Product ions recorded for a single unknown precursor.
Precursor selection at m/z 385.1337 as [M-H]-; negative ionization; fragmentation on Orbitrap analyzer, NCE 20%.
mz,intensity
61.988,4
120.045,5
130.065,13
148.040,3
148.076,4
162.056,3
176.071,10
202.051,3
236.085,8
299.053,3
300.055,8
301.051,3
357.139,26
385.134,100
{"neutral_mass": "386.1413", "precursor_ion": "C19H21N4O3S-", "fragments": "357.139 C18H21N4O2S-; 202.051 C11H8NO3-; 176.071 C10H10NO2-; 130.065 C9H8N-; 120.045 C7H6NO-", "neutral_losses": "CO (carbon monoxide) to 357.139", "formula": "C19H22N4O3S", "rdbe": "11", "groups": "amide; lactam; benzene ring; piperidine; thiazole", "smiles": "c1cccc2c1N(CC(=O)NC1CCN(c3nccs3)CC1)C(=O)C(C)O2"}
